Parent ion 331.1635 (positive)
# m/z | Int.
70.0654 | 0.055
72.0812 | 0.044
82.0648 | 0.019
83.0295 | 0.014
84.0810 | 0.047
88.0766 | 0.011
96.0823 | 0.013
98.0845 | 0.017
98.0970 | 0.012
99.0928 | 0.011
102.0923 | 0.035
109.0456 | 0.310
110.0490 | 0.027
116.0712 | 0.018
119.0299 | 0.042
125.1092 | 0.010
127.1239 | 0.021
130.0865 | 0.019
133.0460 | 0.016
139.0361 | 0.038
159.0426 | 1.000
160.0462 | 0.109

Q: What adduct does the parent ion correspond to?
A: [M+H]+
Q: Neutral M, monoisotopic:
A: 330.1555
Q: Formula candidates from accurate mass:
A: C16H21F3N2O2 (+2.2 ppm), C13H25F3N2O2S (-8.1 ppm), C19H18N6 (-9.3 ppm); 44 CHNOPSFCl formulas within 10 ppm
Q: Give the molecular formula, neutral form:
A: C16H21F3N2O2
Q: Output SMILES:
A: CC(C(=O)O)N1CCCN(Cc2ccc(C(F)(F)F)cc2)CC1
Q: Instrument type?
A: Bruker timsTOF Pro 2
Q: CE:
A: 60 eV
Q: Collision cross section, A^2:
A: 172.1
